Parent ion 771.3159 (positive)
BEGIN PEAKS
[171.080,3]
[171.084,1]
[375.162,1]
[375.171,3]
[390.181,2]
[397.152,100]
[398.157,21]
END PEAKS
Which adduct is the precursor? [2M+Na]+
Q: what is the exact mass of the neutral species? 374.1630
Anyone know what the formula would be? C23H22N2O3
Annotated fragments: 397.152 C23H22N2NaO3+
Name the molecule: N-[(6-methoxynaphthalen-2-yl)methyl]-N-methyl-2-oxo-1,2,3,4-tetrahydroquinoline-6-carboxamide
Tentative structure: COc1ccc2cc(CN(C)C(=O)c3ccc4c(c3)CCC(=O)N4)ccc2c1
MS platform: Bruker timsTOF Pro 2
Energy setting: 20/40/60 eV combined
CCS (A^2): 279.5
